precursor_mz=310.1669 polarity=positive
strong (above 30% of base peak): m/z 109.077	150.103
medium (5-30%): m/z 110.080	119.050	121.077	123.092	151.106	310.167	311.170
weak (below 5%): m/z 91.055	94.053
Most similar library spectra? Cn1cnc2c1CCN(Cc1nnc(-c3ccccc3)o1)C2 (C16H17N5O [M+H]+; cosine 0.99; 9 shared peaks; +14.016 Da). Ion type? [M+H]+. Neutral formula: C17H19N5O. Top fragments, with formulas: 150.103 C8H12N3+, 123.092 C7H11N2+, 121.077 C7H9N2+, 109.077 C6H9N2+, 94.053 C5H6N2+. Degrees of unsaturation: 11. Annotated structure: Cc1ccc(-c2nnc(CN3CCc4c(ncn4C)C3)o2)cc1. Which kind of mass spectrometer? Bruker timsTOF Pro 2. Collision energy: 20/40/60 eV combined. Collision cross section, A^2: 172.3.
